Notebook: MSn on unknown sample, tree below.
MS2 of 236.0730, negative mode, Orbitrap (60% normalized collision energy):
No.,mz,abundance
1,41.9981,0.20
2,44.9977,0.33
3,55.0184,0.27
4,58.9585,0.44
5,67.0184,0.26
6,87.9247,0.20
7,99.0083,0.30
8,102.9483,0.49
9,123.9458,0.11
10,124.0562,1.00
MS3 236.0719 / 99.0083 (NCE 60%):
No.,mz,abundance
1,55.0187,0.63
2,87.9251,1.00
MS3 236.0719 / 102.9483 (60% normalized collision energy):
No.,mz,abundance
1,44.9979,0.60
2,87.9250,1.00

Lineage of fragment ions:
C12H11FNO3-, minus C8H8FN gives C4H3O3-
Precursor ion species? [M-H]-
What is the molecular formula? C12H12FNO3
Candidate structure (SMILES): Cc1cc(N2CC(C(=O)O)CC2=O)ccc1F
